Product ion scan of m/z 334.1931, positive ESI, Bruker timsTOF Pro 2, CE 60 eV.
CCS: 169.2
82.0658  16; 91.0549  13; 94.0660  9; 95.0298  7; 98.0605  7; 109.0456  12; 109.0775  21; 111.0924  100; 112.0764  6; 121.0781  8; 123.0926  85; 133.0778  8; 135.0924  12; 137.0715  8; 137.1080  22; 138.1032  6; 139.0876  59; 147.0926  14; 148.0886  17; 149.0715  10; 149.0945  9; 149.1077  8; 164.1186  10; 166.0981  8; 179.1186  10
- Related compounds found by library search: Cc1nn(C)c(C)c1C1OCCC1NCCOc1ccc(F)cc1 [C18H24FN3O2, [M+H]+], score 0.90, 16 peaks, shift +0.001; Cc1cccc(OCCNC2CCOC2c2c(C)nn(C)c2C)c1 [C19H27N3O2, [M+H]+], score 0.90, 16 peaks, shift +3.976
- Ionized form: [M+H]+
- Neutral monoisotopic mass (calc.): 333.1853
- Which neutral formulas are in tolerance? C18H24FN3O2 (+1.7 ppm), C13H25ClFN7 (+4.3 ppm), C13H27N5O3S (+7.1 ppm); 27 CHNOPSFCl formulas within 10 ppm
- Which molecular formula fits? C18H24FN3O2
- Which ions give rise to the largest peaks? 164.1186 C9H14N3+, 149.1077 C9H13N2+, 149.0715 C8H9N2O+, 137.0715 C7H9N2O+, 111.0924 C6H11N2+, 109.0456 C7H6F+, 95.0298 C6H4F+, 82.0658 C5H8N+
- Fragment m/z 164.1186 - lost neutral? C9H11FO2
- Which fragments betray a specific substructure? 109.0456 = fluorobenzyl
- Elucidated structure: Cc1nn(C)c(C)c1C1OCCC1NCCOc1ccccc1F
